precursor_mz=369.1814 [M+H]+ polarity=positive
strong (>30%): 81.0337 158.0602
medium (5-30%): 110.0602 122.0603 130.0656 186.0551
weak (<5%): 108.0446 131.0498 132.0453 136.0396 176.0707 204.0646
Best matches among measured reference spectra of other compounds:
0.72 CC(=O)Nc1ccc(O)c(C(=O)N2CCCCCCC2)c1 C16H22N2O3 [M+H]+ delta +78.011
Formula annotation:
C21H24N2O4
Fragment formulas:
204.0646 C11H10NO3+; 186.0551 C11H8NO2+; 158.0602 C10H8NO+; 130.0656 C9H8N+; 122.0603 C7H8NO+; 110.0602 C6H8NO+; 108.0446 C6H6NO+; 81.0337 C5H5O+
Substructures:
amide, lactam, benzene ring, furan
Structure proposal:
O=C(Nc1ccccc1OC1CCCC1)C1CC(=O)N(Cc2ccco2)C1
Instrument:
Bruker timsTOF Pro 2
Collision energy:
60 eV
CCS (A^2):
195.2
